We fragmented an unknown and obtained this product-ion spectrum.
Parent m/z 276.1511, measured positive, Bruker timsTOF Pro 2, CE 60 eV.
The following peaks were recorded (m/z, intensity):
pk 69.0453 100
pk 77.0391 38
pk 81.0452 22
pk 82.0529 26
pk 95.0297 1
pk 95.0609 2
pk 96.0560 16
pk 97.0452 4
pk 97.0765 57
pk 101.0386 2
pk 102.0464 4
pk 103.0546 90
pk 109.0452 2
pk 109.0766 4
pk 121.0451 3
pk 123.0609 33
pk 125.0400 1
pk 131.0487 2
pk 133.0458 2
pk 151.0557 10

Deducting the [M+H]+ adduct from the precursor gives 276.1511 - 1.0073 = 275.1438 Da.
Formula: C15H18FN3O, +1.6 ppm, RDBE 8 (one of 12 candidates at 10 ppm).
Assigned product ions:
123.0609 C8H8F+, loss of C7H11N3O
103.0546 C8H7+, loss of C7H12FN3O
97.0765 C5H9N2+, loss of C10H10FNO
82.0529 C4H6N2+, loss of C11H13FNO
81.0452 C4H5N2+, loss of C11H14FNO
77.0391 C6H5+, loss of C9H14FN3O; phenyl
69.0453 C3H5N2+, loss of C12H14FNO
Structure: CCn1cncc1CNC1CCOc2c(F)cccc21 (C15H18FN3O).
